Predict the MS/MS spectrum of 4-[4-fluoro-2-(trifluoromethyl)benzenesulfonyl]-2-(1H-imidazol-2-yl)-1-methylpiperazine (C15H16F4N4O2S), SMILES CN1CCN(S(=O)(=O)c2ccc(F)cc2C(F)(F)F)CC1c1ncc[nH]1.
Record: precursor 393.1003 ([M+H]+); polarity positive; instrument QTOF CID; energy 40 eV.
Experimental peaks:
69.046|67 "C3H5N2+"
82.053|27 "C4H6N2+"
97.077|999 "C5H9N2+"
325.065|202 "C12H13F4N2O2S+"
